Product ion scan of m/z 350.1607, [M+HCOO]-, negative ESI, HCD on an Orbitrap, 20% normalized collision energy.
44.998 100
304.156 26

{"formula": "C17H23NO4", "precursor_ion": "C18H24NO6-", "fragments": "304.156 C17H22NO4-", "smiles": "CCC1OCCC1C(=O)NC1CCOc2ccc(OC)cc21"}
